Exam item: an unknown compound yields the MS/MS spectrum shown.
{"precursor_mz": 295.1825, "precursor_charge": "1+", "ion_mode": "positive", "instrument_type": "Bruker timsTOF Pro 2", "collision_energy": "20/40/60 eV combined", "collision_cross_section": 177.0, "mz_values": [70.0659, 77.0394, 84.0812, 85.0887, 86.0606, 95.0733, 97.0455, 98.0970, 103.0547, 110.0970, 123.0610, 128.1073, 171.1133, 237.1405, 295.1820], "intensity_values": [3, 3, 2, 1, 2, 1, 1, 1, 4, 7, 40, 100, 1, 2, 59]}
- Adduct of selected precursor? [M+H]+
- Neutral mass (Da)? 294.1744
- Write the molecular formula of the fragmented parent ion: C16H24FN2O2+
- Provide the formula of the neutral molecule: C16H23FN2O2
- Proposed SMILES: Cc1cc(CNC(=O)CN2CC(C)OC(C)C2)ccc1F
